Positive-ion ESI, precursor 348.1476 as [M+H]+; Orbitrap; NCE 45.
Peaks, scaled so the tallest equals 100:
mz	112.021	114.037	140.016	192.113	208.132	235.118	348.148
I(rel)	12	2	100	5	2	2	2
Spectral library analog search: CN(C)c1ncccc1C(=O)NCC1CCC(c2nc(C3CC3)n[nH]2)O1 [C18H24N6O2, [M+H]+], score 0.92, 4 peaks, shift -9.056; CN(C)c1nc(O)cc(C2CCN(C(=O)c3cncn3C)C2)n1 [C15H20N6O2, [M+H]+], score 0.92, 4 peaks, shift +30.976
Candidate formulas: C15H23ClFN3O3 (-2.5 ppm), C16H18FN5O3 (+2.8 ppm), C16H21N5O2S (-3.7 ppm); 29 CHNOPSFCl formulas within 5 ppm
Top-ranked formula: C16H21N5O2S
Candidate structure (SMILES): Cc1cc(CNC(=O)c2sc(C)nc2C)nc(N2CCOCC2)n1
